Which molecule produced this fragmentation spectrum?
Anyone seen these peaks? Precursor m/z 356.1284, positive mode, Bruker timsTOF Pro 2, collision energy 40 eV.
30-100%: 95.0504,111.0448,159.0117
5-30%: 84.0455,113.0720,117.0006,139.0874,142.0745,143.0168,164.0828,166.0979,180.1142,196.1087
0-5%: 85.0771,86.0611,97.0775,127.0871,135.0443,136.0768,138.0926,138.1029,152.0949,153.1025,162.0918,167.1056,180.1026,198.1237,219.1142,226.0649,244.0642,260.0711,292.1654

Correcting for [M+H]+, the parent compound comes out at 356.1284 - 1.0073 = 355.1211 Da.
Of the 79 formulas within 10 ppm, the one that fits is C15H21N3O5S (+2.6 ppm, RDBE 7).
Formulas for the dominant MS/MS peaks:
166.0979 C8H12N3O+, loss of C7H10O4S
159.0117 C6H7O3S+, loss of C9H15N3O2
139.0874 C7H11N2O+, loss of C8H11NO4S
113.0720 C5H9N2O+, loss of C10H13NO4S
95.0504 C6H7O+, loss of C9H15N3O4S
Proposed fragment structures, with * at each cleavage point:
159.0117 *S(=O)(=O)c1cc(C)oc1C
139.0874 *CC(*)c1nnc(C(C)C)o1
113.0720 *c1nnc(C(C)C)o1
95.0504 *c1cc(C)oc1C
In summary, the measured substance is Cc1cc(S(=O)(=O)N2CCOC(c3nnc(C(C)C)o3)C2)c(C)o1, of composition C15H21N3O5S.
